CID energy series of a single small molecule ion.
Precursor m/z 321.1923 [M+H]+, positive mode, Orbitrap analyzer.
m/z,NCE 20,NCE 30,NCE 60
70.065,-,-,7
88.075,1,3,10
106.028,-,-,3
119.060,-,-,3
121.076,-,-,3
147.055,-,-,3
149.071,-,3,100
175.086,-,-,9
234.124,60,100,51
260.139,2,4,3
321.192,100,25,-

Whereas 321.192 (C16H25N4O3+) is the most intense fragment under gentle conditions, 149.071 (C8H9N2O+) prevails under harsh ones.
For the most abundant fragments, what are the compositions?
234.124 C12H16N3O2+, 149.071 C8H9N2O+
Neutral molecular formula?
C16H24N4O3
Name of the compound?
2-{4-[5-(4-morpholinylcarbonyl)-2-pyridinyl]-1-piperazinyl}ethanol
Putative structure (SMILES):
O=C(c1ccc(N2CCN(CCO)CC2)nc1)N1CCOCC1
